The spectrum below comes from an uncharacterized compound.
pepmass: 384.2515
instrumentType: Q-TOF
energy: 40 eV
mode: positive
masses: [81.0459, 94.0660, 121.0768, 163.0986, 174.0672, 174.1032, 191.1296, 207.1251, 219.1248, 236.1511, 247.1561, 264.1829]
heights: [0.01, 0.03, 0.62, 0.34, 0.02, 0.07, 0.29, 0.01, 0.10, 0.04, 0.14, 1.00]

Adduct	[M+H]+
Formula	C20H29N7O
Groups	amide; secondary amine; aniline nitrogen; pyrrolidine; pyrazole; pyrimidine
Smiles	c1(C)nc(C(=O)N(C)C)nc(N2CCC(NC3CCCn4nccc43)C2)c1C
